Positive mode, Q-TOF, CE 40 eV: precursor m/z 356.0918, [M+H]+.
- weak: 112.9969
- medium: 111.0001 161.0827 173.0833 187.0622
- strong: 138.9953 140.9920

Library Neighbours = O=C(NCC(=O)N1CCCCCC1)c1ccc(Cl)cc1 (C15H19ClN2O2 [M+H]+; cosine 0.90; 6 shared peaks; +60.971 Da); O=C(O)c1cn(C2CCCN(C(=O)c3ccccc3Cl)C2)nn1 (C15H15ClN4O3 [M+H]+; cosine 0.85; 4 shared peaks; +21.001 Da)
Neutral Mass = 355.0836
Candidate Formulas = C17H14ClN5O2 (+2.6 ppm), C10H17N3O11 (-5.0 ppm), C12H19F6NS2 (-5.0 ppm), C11H19Cl2N5O4 (+8.8 ppm); 112 CHNOPSFCl formulas within 10 ppm
Formula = C17H14ClN5O2
Fragments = 187.0622 C9H7N4O+, 161.0827 C8H9N4+, 138.9953 C7H4ClO+, 111.0001 C6H4Cl+
Smiles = O=C(CNC(=O)c1ccccc1Cl)Nc1cccc(-n2cnnc2)c1
